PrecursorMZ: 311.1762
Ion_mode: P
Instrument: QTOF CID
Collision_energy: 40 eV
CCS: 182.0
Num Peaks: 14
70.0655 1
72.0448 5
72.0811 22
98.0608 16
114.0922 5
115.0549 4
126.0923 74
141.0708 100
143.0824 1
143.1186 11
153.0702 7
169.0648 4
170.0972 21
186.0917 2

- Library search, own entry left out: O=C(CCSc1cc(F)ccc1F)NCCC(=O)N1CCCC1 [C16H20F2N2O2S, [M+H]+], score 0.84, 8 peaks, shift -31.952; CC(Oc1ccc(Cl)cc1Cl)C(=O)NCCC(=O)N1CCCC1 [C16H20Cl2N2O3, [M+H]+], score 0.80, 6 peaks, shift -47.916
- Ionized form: [M+H]+
- Candidate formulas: C11H24ClFN6O (+1.6 ppm), C10H24FN6O2P (+2.2 ppm), C19H22N2O2 (+2.6 ppm), C16H26N2O2S (-8.3 ppm); 25 CHNOPSFCl formulas within 10 ppm
- What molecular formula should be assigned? C19H22N2O2
- Assign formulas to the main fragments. 141.0708 C11H9+, 126.0923 C7H12NO+, 72.0811 C4H10N+
- Groups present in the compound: amide, benzene ring, pyrrolidine
- Any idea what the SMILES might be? O=C(Cc1ccc2ccccc2c1)NCCC(=O)N1CCCC1
